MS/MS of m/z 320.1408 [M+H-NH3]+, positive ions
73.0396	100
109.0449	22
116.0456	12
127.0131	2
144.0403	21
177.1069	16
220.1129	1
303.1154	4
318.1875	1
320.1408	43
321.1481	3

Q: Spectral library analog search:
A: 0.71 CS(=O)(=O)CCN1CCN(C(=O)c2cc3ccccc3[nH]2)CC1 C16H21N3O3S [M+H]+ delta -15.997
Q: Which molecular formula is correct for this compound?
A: C16H21FN4O3
Q: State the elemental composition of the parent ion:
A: C16H19FN3O3+
Q: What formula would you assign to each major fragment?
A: 303.1154 C16H16FN2O3+; 177.1069 C12H14F+; 144.0403 C4H6N3O3+; 116.0456 C3H6N3O2+; 109.0449 C7H6F+; 73.0396 C2H5N2O+
Q: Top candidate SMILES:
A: NC(=O)C(NC(=O)NCC1(c2ccc(F)cc2)CCCC1)C(N)=O
Q: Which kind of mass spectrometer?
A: Bruker timsTOF Pro 2
Q: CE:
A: 20 eV
Q: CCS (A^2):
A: 170.2
